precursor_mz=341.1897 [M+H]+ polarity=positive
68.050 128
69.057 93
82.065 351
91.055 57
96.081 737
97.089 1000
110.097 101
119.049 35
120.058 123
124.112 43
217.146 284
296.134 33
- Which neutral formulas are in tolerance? C17H28N2O3S (+1.1 ppm), C15H30F2N2S2 (+1.7 ppm), C20H24F4 (+3.0 ppm), C15H25FN6S (-6.2 ppm), C19H26F2O3 (-7.6 ppm); 39 CHNOPSFCl formulas within 10 ppm
- Neutral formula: C17H28N2O3S
- Fragmentation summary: 217.146 C14H19NO+, 120.058 C8H8O+, 110.097 C7H12N+, 97.089 C6H11N+, 96.081 C6H10N+, 82.065 C5H8N+, 69.057 C4H7N+, 68.050 C4H6N+
- How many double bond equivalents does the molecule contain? 5
- Identify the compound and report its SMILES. CN(C)CC1CCN(CCOc2cccc(S(C)(=O)=O)c2)CC1
- Name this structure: ({1-[2-(3-methanesulfonylphenoxy)ethyl]piperidin-4-yl}methyl)dimethylamine
- Instrument: Bruker timsTOF Pro 2
- Energy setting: 60 eV
- Collision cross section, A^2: 172.4
